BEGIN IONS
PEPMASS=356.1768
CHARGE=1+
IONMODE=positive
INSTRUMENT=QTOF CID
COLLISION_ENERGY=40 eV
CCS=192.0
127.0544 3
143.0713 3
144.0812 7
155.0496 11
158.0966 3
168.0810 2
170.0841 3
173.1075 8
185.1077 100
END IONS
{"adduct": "[M+H]+", "candidate_formulas": "C12H24ClF2N7O (-1.0 ppm), C23H21N3O (+3.0 ppm), C13H19F2N9O (+4.1 ppm); 45 CHNOPSFCl formulas within 10 ppm", "formula": "C23H21N3O", "precursor_ion": "C23H22N3O+", "fragments": "185.1077 C12H13N2+; 173.1075 C11H13N2+; 155.0496 C11H7O+; 144.0812 C10H10N+; 143.0713 C10H9N+", "rdbe": "15", "smiles": "Cc1nn(-c2ccccc2)c(C)c1CNC(=O)c1cccc2ccccc12", "name": "N-[(3,5-dimethyl-1-phenyl-1H-pyrazol-4-yl)methyl]naphthalene-1-carboxamide"}
